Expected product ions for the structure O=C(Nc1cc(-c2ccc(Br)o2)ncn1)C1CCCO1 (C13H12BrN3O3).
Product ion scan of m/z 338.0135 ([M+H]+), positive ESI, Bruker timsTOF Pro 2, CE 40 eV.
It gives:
132.0557 (I=4) <C7H6N3+>
133.0641 (I=36)
161.0584 (I=7)
211.9814 (I=8) <C7H7BrN3+>
212.9670 (I=8)
239.9773 (I=100) <C8H7BrN3O+>
Ion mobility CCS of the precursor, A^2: 170.4
